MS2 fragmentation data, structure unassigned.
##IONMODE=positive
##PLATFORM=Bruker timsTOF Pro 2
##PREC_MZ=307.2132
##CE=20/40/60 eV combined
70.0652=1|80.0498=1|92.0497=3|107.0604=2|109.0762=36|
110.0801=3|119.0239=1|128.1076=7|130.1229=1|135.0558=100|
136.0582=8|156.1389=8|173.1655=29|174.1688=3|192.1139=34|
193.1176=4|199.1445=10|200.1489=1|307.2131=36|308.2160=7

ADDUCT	[M+H]+
FORMULA	C16H26N4O2
SMILES	Cc1cnccc1NC(=O)NCCCN1CC(C)OC(C)C1
NAME	3-[3-(2,6-dimethylmorpholin-4-yl)propyl]-1-(3-methylpyridin-4-yl)urea
